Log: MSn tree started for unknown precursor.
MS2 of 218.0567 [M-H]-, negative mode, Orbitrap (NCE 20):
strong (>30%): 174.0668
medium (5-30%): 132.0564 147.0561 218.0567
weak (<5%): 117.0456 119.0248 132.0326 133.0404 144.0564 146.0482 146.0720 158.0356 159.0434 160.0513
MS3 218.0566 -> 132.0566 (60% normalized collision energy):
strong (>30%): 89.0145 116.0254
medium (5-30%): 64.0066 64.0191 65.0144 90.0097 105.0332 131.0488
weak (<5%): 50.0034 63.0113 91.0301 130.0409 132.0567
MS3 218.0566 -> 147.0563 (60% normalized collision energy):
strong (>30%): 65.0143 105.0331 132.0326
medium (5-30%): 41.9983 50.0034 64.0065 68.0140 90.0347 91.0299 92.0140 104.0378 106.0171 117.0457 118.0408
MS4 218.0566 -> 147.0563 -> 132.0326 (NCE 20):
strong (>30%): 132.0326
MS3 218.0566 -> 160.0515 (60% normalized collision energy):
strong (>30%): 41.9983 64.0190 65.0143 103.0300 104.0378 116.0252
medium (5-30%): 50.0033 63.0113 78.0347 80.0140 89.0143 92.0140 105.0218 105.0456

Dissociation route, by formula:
C10H8N3O3- -(C3H2O3)-> C7H6N3-
C10H8N3O3- -(C2H2O2)-> C8H6N3O-
Q: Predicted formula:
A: C10H9N3O3
Q: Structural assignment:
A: Cn1cc(-n2cc(C(=O)O)ccc2=O)cn1
